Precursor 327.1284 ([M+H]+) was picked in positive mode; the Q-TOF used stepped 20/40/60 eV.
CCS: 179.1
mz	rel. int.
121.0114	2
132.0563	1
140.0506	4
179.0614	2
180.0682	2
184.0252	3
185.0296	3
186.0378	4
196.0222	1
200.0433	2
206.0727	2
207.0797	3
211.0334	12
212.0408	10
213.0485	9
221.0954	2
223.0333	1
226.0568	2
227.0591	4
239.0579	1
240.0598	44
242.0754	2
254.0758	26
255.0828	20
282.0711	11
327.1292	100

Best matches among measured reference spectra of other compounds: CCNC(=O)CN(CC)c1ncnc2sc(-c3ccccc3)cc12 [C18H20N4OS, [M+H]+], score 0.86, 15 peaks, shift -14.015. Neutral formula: C17H18N4OS. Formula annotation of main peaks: 282.0711 C15H12N3OS+, 254.0758 C14H12N3S+, 240.0598 C13H10N3S+, 212.0408 C12H8N2S+, 211.0334 C12H7N2S+. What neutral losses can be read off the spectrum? C2H7N (dimethylamine or ethylamine) to 282.0711. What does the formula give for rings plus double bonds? 11. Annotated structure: CN(C)C(=O)CN(C)c1ncnc2sc(-c3ccccc3)cc12.
